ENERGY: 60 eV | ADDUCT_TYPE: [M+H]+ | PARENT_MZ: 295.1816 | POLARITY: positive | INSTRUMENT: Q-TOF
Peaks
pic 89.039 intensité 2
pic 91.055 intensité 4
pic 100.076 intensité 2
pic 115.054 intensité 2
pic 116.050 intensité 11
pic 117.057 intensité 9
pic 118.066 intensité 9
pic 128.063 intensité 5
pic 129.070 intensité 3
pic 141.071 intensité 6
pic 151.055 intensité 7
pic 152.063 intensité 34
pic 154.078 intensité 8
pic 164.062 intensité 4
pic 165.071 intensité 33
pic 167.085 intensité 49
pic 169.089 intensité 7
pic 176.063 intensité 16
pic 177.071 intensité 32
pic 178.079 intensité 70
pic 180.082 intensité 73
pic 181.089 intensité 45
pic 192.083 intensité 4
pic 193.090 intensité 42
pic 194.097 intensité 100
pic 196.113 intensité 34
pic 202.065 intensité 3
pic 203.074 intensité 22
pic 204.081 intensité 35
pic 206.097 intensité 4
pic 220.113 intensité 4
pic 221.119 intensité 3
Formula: C19H22N2O
Smiles: C(CCN)CC(=O)N1CCc2cc(-c3ccccc3)ccc21
